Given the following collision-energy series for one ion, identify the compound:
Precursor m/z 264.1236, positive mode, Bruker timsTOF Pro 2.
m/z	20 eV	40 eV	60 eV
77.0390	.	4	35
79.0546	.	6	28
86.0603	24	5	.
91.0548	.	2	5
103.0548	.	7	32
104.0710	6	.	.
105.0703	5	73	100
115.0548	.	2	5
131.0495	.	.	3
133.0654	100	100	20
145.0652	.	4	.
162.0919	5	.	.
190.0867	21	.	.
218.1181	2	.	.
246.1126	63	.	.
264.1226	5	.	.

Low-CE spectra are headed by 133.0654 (C9H9O+); high-CE spectra are headed by 105.0703 (C8H9+).
{"adduct": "[M+H]+", "formula": "C14H17NO4", "smiles": "CC(CNC(=O)C1CCOc2ccccc21)C(=O)O"}
